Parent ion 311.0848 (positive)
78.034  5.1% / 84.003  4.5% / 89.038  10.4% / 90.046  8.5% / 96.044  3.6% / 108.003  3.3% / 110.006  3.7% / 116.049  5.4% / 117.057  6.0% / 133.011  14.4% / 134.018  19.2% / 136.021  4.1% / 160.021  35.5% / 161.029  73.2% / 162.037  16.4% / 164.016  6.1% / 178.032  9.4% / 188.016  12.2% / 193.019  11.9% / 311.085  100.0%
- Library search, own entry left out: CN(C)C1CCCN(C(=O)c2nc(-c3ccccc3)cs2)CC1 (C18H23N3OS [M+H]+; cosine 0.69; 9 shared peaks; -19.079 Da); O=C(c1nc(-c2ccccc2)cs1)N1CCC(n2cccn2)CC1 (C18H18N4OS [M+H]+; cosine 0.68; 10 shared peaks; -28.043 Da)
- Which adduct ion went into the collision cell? [M+H]+
- Which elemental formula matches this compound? C17H14N2O2S
- Name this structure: N-(4-METHOXYPHENYL)-6-(THIOPHEN-3-YL)PYRIDINE-3-CARBOXAMIDE
- Candidate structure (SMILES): c1cc(NC(=O)c2ccc(-c3ccsc3)nc2)ccc1OC
- Instrument: Orbitrap ID-X, MSn scans merged into one pseudo-MS2
- Which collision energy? stepped or merged NCE 20/40/60
